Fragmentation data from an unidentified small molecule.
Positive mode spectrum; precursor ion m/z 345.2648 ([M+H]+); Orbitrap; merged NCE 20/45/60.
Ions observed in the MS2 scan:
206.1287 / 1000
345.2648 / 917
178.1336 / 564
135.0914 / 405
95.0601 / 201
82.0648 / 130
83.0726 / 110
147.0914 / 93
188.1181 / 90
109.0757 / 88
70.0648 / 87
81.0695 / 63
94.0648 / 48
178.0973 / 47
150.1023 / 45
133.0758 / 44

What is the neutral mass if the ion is [M+H]+? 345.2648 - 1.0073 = 344.2575 Da.
For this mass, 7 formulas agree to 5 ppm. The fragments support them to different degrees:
C20H32N4O -0.3 ppm, 100%
C10H30F2N10O +0.9 ppm, 3%
C17H33FN4O2 -3.6 ppm, 24%
C13H29FN10 +4.2 ppm, 58%
The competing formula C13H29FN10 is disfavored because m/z 178.0973, explained by C20H32N4O as C9H12N3O+, is not a subformula ion of it.
Note: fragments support C20H32N4O best. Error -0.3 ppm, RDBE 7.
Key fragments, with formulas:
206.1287 C11H16N3O+, loss of C9H17N
188.1181 C11H14N3+, loss of C9H19NO
178.1336 C10H16N3+, loss of C10H17NO
147.0914 C9H11N2+, loss of C11H22N2O
135.0914 C8H11N2+, loss of C12H22N2O
109.0757 C6H9N2+, loss of C14H24N2O
95.0601 C5H7N2+, loss of C15H26N2O
83.0726 C5H9N+, loss of C15H24N3O
82.0648 C5H8N+, loss of C15H25N3O
Bond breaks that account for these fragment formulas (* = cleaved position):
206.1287 *C(=O)C1CCN(C)CC1c1ccnn1C
178.1336 *C1CCN(C)CC1c1ccnn1C
109.0757 *CC(*)c1ccnn1C
95.0601 *C(*)c1ccnn1C
The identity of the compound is CN1CCC(C(=O)NCC2CCC3(CC2)CC3)C(c2ccnn2C)C1, formula C20H32N4O.
